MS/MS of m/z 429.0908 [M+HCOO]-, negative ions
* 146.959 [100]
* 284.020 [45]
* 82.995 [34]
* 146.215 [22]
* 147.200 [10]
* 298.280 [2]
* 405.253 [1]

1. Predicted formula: C15H20N4O4S2
2. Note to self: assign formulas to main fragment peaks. 146.959 C4H3O2S2-, 82.995 C4H3S-
3. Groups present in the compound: amide, sulfonamide, pyrrolidine, thiophene
4. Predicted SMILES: CC(=O)NC(C)(C)c1noc(C2CCCN2S(=O)(=O)c2cccs2)n1
5. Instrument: Bruker timsTOF Pro 2
6. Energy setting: 20 eV
7. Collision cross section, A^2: 187.2
